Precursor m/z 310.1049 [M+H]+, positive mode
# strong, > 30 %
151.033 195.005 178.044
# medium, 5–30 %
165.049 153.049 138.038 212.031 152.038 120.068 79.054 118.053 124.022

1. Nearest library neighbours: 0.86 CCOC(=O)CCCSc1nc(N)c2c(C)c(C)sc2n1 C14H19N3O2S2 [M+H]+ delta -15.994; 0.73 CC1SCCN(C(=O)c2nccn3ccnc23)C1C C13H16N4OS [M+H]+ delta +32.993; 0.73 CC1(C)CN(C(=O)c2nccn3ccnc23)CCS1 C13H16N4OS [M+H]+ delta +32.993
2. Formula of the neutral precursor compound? C14H19N3OS2
3. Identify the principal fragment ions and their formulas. 212.031 C8H10N3S2+, 195.005 C8H7N2S2+, 178.044 C8H8N3S+, 165.049 C8H9N2S+, 79.054 C6H7+
4. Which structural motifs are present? thioether; thiophene; pyrimidine
5. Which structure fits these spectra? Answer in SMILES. Cc1sc2nc(SCC3CCCCO3)nc(N)c2c1C
6. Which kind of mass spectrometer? Bruker timsTOF Pro 2
7. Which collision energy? 60 eV
8. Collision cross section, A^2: 168.7
